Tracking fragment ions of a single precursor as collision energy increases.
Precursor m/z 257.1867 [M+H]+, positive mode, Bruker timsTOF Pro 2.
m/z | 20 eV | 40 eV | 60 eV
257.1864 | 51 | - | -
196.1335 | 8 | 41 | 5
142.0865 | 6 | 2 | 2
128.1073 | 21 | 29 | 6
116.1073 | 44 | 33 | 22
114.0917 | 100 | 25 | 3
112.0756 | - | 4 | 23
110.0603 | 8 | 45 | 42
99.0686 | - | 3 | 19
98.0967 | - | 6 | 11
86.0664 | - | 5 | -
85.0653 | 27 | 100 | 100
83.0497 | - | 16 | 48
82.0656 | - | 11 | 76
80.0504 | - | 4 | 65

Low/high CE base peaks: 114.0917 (C6H12NO+) / 85.0653 (C5H9O+).
Q: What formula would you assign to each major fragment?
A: 196.1335 C11H18NO2+; 128.1073 C7H14NO+; 116.1073 C6H14NO+; 114.0917 C6H12NO+; 112.0756 C6H10NO+; 110.0603 C6H8NO+; 99.0686 C5H9NO+; 98.0967 C6H12N+
Q: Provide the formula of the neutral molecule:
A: C13H24N2O3
Q: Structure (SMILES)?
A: C(=O)(N1CCOC(CC)C1)C1(OC)CCNCC1
Q: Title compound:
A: 2-ethyl-4-(4-methoxypiperidine-4-carbonyl)morpholine
